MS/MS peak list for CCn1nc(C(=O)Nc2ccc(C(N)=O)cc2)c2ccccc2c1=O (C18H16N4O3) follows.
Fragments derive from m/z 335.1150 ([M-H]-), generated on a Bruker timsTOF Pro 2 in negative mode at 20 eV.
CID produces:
strong (>30%): 102.0350 [C7H4N-] 173.0720 [C10H9N2O-] 335.1154 [C18H15N4O3-]
medium (5-30%): 161.0355 [C8H5N2O2-]
Collision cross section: 187.2
